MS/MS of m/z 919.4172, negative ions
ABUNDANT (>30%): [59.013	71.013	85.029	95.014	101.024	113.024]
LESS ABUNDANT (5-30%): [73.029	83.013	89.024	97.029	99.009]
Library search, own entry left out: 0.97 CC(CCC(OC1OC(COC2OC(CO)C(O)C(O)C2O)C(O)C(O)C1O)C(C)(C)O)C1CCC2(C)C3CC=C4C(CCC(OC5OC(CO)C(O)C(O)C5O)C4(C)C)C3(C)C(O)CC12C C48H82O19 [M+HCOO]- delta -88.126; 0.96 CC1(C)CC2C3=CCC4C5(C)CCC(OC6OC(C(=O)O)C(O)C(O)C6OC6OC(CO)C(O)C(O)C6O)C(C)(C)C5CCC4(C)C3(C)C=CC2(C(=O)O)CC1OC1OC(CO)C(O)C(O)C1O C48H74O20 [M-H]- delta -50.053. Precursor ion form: [M+HCOO]-. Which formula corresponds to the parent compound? C42H66O19. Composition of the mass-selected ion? C43H67O21-. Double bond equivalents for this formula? 10. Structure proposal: C1(OC2CCC3(C)C(CCC45CCC6C7(COC(=O)C7)OC4(O)C6(C)CCC35)C2)OC(C)C(OC2OC(CO)C(OC3OC(CO)C(O)C(O)C3O)C(O)C2O)C(OC)C1O. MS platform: Orbitrap ID-X. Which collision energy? merged NCE 15/20/30/60.
